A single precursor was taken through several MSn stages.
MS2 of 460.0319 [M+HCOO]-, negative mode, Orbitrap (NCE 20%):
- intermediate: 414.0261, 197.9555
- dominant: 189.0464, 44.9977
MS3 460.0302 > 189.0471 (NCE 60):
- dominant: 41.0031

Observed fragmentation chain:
C20H16BrFN3O4- -(C10H10BrNO3)-> C10H6FN2O-
Candidate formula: C19H15BrFN3O2
Structure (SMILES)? c1(F)ccc(-c2ccc(=O)n(CCNC(=O)c3cccc(Br)c3)n2)cc1
